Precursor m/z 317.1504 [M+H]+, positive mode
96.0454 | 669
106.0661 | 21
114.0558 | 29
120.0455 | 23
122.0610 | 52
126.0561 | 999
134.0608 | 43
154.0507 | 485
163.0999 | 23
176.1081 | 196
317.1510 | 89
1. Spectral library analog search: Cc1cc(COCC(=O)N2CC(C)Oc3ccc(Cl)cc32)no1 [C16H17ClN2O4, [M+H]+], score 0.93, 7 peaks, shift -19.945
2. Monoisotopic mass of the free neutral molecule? 316.1423
3. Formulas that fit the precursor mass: C14H21FN2O5 (-1.0 ppm), C14H27ClF2OS (-2.5 ppm), C17H20N2O4 (+2.6 ppm), C17H23ClF2O (+8.1 ppm), C11H25ClN2O6 (+9.5 ppm); 45 CHNOPSFCl formulas within 10 ppm
4. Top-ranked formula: C17H20N2O4
5. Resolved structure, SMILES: CCC1CN(C(=O)COCc2cc(C)on2)c2ccccc2O1
6. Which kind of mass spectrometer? Bruker timsTOF Pro 2
7. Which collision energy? 20/40/60 eV combined
8. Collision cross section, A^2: 174.4
